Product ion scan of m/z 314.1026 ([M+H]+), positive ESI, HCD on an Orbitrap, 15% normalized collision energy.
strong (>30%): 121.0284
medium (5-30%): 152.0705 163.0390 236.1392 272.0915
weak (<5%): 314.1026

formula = C17H15NO5
name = Benorilate
smiles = CC(=O)Nc1ccc(OC(=O)c2ccccc2OC(C)=O)cc1
